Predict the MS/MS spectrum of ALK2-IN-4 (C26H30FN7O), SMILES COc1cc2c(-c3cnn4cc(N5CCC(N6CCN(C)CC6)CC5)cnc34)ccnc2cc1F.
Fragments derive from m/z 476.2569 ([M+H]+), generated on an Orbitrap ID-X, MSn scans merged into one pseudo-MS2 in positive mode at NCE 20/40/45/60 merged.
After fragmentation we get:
intense (>30%)	476.2571 [C26H31FN7O+] 376.1576 [C21H19FN5O+]
moderate (5-30%)	119.0852 [C9H11+] 82.0649 [C5H8N+] 350.1418 [C19H17FN5O+] 322.1107 [C17H13FN5O+] 277.0891 [C16H10FN4+] 55.0541 [C4H7+]
